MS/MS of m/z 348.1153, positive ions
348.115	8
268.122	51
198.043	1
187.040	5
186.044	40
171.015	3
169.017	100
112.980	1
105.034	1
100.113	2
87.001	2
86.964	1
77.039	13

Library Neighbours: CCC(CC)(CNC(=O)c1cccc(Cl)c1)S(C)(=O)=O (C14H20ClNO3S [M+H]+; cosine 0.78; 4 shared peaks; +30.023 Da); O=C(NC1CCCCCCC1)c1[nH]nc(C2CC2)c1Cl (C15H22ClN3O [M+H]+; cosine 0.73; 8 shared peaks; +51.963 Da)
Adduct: [M+H]+
Neutral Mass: 347.1070
Formula: C14H22ClN3O3S
Precursor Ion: C14H23ClN3O3S+
Fragments: 268.122 C13H19ClN3O+; 186.044 C7H9ClN3O+; 169.017 C7H6ClN2O+
Smiles: CCC(CC)(CNC(=O)c1[nH]nc(C2CC2)c1Cl)S(C)(=O)=O
Instrument: Bruker timsTOF Pro 2
Collision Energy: stepped 20/40/60 eV
Ccs: 178.6
